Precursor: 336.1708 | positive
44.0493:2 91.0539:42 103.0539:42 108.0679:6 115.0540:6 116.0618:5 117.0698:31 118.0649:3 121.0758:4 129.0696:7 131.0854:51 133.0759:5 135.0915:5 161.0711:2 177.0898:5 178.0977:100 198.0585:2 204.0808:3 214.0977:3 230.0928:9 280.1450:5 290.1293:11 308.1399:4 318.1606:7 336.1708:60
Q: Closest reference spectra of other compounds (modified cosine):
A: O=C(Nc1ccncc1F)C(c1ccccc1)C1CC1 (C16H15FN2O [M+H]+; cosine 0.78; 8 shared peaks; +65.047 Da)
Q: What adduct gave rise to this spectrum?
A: [M+H]+
Q: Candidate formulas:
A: C20H21N3O2 (+0.4 ppm), C13H26F4NO2P (-0.6 ppm), C15H22ClN7 (+3.0 ppm); 18 CHNOPSFCl formulas within 5 ppm
Q: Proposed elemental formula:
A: C20H21N3O2
Q: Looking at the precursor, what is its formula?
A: C20H22N3O2+
Q: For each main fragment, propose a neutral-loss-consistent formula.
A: 178.0977 C9H12N3O+, 131.0854 C10H11+, 91.0539 C7H7+
Q: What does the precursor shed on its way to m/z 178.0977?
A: C11H10O
Q: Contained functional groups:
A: amide; urea; benzene ring
Q: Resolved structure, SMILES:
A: O=C1NCCN1c1cccc(NC(=O)C2(c3ccccc3)CCC2)c1
Q: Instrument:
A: Orbitrap ID-X
Q: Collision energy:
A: NCE 20/30/60 merged
